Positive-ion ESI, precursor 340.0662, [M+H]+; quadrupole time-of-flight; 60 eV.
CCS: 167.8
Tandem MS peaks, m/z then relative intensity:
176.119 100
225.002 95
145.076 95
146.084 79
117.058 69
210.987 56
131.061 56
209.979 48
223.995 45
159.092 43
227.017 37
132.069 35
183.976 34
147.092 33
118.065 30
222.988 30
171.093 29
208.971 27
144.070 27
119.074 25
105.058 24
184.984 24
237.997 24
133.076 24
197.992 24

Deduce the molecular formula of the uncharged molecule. C14H18BrN3O2. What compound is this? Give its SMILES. C=CC(O)C(=O)N1CCc2c(Br)cnc(N(C)C)c2C1.
